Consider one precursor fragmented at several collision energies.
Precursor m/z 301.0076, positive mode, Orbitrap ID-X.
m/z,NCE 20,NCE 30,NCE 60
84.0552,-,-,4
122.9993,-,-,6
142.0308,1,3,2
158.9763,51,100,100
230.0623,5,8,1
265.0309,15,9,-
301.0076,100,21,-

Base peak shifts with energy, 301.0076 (C11H11Cl2N4S+) first, then 158.9763 (C7H5Cl2+) at the top of the ramp.
- Ionized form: [M+H]+
- Give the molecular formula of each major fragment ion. 265.0309 C11H10ClN4S+; 158.9763 C7H5Cl2+
- Elemental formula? C11H10Cl2N4S
- Structure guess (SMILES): S(Cc1ccc(Cl)c(Cl)c1)c1nc(N)cc(N)n1
